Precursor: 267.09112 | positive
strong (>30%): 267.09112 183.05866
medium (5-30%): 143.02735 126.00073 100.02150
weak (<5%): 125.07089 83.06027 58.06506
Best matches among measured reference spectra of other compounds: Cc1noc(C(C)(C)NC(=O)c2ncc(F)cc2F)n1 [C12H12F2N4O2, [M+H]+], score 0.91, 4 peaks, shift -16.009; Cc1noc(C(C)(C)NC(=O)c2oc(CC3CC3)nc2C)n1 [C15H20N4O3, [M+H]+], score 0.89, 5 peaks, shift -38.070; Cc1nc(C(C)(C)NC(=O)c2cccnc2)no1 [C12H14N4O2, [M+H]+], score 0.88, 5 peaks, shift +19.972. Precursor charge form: [M+H]+. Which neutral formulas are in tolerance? C11H14N4O2S (+0.4 ppm), C12H20Cl2O2 (-0.7 ppm), C6H15ClN8S (+3.6 ppm); 12 CHNOPSFCl formulas within 5 ppm. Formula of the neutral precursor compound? C11H14N4O2S. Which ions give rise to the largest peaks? 183.05866 C8H11N2OS+, 143.02735 C5H7N2OS+, 126.00073 C5H4NOS+, 125.07089 C6H9N2O+, 100.02150 C4H6NS+, 58.06506 C3H8N+. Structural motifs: amide, thiazole. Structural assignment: n1csc(C(=O)NC(C)(C)c2noc(C)n2)c1C. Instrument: Orbitrap ID-X. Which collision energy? NCE 20.
